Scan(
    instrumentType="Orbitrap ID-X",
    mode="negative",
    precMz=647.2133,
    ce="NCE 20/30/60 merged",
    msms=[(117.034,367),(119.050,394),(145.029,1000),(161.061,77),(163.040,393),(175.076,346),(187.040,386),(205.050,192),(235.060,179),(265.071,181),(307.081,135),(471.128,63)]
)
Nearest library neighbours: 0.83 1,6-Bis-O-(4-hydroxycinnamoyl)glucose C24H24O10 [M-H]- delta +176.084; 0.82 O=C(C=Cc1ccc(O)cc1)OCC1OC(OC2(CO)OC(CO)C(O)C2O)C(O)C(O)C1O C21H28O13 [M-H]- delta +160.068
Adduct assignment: [M-H]-
Which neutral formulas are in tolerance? C35H36O12 (-0.2 ppm), C19H38FN10O10PS (-1.4 ppm), C24H38F6O13 (-1.7 ppm), C25H38Cl2F4N6O5 (-1.7 ppm), C23H42ClFN6O8S2 (+4.3 ppm); 500 CHNOPSFCl formulas within 5 ppm
Determine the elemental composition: C35H36O12
Annotated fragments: 265.071 C13H13O6-, 205.050 C11H9O4-, 187.040 C11H7O3-, 175.076 C11H11O2-, 163.040 C9H7O3-, 145.029 C9H5O2-, 119.050 C8H7O-, 117.034 C8H5O-
Compound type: Phenylpropanoids and polyketides > Cinnamic acids and derivatives > Hydroxycinnamic acids and derivatives
Give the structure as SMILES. CC1CC(OC2OC(COC(=O)C=Cc3ccc(O)cc3)C(OC(=O)C=Cc3ccc(O)cc3)C(O)C2O)Cc2cc(O)cc(O)c21
What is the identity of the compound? feroxin B
